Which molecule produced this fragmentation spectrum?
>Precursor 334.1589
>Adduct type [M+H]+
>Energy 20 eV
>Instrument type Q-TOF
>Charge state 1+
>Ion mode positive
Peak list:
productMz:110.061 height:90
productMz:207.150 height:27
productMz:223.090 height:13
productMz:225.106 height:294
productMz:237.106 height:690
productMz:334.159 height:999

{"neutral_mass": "333.1511", "precursor_ion": "C17H24N3O2S+", "fragments": "237.106 C12H17N2OS+; 225.106 C11H17N2OS+; 110.061 C6H8NO+", "formula": "C17H23N3O2S", "rdbe": "8", "smiles": "Cc1nc(CN2CCC(CNC(=O)c3cccs3)CC2)oc1C", "name": "N-({1-[(4,5-dimethyl-1,3-oxazol-2-yl)methyl]piperidin-4-yl}methyl)thiophene-2-carboxamide"}
